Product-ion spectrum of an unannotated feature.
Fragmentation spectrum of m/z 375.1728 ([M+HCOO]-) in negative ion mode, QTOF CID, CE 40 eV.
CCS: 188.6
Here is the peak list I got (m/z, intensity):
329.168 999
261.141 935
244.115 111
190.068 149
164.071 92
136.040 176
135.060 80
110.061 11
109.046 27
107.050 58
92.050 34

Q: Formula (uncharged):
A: C19H23FN2O2
Q: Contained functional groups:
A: amide, benzene ring, pyrrolidine, aryl fluoride
Q: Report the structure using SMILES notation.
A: O=C(NCC1(c2ccc(F)cc2)CC1)C1CCCN1C(=O)C1CC1
Q: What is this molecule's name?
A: 1-cyclopropanecarbonyl-N-{[1-(4-fluorophenyl)cyclopropyl]methyl}pyrrolidine-2-carboxamide
